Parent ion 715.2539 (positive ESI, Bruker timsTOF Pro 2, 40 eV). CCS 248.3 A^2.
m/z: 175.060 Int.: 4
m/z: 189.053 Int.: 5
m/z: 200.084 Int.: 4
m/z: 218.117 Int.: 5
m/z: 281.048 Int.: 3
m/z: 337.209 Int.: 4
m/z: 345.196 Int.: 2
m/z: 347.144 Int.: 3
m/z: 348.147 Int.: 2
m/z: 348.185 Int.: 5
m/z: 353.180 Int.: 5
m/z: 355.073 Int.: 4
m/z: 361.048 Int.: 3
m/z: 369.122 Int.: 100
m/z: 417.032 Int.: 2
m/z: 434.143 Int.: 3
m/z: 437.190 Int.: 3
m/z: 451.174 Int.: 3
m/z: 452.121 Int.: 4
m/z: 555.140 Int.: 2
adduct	[2M+Na]+
formula	C18H19FN2O4
rdbe	10
smiles	O=C(O)C1(COC)CCN(C(=O)c2c[nH]cc2-c2ccc(F)cc2)C1
name	1-[4-(4-fluorophenyl)-1H-pyrrole-3-carbonyl]-3-(methoxymethyl)pyrrolidine-3-carboxylic acid
